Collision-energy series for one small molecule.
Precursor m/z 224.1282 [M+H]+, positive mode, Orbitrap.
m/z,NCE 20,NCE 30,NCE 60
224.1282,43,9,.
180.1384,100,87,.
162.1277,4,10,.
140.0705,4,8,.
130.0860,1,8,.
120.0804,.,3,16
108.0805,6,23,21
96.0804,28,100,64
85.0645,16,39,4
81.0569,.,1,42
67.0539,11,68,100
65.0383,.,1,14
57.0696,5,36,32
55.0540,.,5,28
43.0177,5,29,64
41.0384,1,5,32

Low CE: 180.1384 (C11H18NO+) most intense. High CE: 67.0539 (C5H7+) most intense.
formula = C12H17NO3
smiles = Cc1cc(C(=O)O)c(C)n1C1CCCOC1
